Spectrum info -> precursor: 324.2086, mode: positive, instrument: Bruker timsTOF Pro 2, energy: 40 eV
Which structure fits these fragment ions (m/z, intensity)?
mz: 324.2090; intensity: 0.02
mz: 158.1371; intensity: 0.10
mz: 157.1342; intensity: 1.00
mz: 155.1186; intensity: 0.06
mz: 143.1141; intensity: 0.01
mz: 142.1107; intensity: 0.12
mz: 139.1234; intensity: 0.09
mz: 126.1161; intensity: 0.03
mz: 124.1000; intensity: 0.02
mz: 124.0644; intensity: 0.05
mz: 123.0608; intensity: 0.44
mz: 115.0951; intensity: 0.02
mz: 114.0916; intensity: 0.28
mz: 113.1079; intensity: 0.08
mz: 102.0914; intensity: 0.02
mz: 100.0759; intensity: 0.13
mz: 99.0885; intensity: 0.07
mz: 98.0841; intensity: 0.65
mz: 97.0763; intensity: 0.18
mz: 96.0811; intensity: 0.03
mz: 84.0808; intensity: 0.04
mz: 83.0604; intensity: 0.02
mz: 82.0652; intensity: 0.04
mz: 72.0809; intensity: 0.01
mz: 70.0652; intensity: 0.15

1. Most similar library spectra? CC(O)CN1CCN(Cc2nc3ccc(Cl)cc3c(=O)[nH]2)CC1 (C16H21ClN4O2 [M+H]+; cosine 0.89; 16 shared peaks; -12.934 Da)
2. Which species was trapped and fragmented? [M+H]+
3. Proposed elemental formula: C17H26FN3O2
4. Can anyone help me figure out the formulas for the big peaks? 157.1342 C8H17N2O+; 123.0608 C8H8F+; 98.0841 C5H10N2+
5. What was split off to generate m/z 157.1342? C9H10FNO
6. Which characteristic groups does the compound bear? amide, alcohol, tertiary amine, benzene ring, piperazine, aryl fluoride
7. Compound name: N-[(4-fluoro-3-methylphenyl)methyl]-2-[4-(2-hydroxypropyl)piperazin-1-yl]acetamide
8. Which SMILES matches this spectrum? Cc1cc(CNC(=O)CN2CCN(CC(C)O)CC2)ccc1F
